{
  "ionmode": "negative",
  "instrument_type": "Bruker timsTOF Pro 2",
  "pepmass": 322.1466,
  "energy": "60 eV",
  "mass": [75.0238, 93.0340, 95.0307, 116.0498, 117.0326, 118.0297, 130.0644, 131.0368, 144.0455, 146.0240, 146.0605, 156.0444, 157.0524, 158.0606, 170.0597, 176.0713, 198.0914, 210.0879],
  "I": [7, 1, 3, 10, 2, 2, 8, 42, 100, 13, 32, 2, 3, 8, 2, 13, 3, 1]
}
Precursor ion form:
[M-H]-
Elemental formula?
C17H22FNO4
Structure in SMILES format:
COC(C)(C(=O)N1CCC(CC(=O)O)CC1)c1ccccc1F
